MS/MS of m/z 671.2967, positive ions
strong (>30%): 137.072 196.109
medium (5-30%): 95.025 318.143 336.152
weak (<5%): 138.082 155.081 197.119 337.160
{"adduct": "[2M+H]+", "formula": "C17H19F2N3O2", "smiles": "c1c(C(=O)N2CC(O)CC2c2cc(F)ccc2F)ncn1C(C)C", "instrument": "Bruker timsTOF Pro 2", "collision_energy": "60 eV", "ccs": "254.0"}
